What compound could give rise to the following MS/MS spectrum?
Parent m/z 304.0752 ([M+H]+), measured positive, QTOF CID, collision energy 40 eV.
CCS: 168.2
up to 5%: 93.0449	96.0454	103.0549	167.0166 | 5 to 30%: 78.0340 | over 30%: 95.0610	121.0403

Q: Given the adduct [M+H]+, what is the neutral mass? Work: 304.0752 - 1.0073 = 303.0679 Da.
54 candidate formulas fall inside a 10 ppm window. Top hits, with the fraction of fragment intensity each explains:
C12H7F2N7O -0.3 ppm, 100%
C14H13N3O3S +0.5 ppm, 100%
C9H8F3N7O2 -4.1 ppm, 100%
C12H10FN7S -7.7 ppm, 100%
C10H13N3O8 -7.7 ppm, 100%
The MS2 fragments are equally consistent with C14H13N3O3S and with C10H13N3O8; C14H13N3O3S is the formula (+0.5 ppm, RDBE 10).
Reading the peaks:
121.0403 C6H5N2O+, loss of C8H9NO2S
95.0610 C5H7N2+, loss of C9H7NO3S
78.0340 C5H4N+, loss of C9H10N2O3S
Substructure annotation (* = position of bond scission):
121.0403 *C(=O)Nc1ccncc1
95.0610 *Nc1ccncc1
78.0340 *c1ccncc1
Identified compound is 3-(1,1-dioxo-2,3-dihydro-1lambda6-benzothiophen-3-yl)-1-(pyridin-4-yl)urea; C14H13N3O3S; O=C(Nc1ccncc1)NC1CS(=O)(=O)c2ccccc21
